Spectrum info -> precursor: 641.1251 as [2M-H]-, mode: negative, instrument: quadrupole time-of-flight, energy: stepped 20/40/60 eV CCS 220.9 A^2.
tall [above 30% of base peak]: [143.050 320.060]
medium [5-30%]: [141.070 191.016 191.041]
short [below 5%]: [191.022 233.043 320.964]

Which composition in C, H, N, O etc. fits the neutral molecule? C15H15NO5S
Can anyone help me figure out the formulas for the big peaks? 320.060 C15H14NO5S-, 191.041 C10H9NOS-
Proposed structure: O=C(O)C1COCCN1S(=O)(=O)c1cccc2ccccc12
